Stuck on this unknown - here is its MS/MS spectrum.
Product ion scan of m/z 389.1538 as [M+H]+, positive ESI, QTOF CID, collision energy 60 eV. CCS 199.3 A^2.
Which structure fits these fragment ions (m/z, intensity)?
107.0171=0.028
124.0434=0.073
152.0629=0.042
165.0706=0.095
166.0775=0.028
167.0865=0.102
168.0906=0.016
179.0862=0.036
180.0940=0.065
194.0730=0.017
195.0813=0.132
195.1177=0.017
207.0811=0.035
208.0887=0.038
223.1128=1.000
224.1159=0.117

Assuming [M+H]+, what neutral mass results? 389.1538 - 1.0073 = 388.1465 Da.
formula_candidates=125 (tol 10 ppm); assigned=C20H24N2O4S; error=+2.2 ppm; rdbe=10
Which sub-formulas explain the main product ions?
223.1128 C16H15O+, loss of C4H10N2O3S
195.0813 C14H11O+, loss of C6H14N2O3S
167.0865 C13H11+, loss of C7H14N2O4S
165.0706 C13H9+, loss of C7H16N2O4S
124.0434 C3H10NO2S+, loss of C17H15NO2
Final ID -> c1cc(-c2ccc3c(c2)CC(C)O3)ccc1CNC(=O)NCCS(C)(=O)=O | C20H24N2O4S
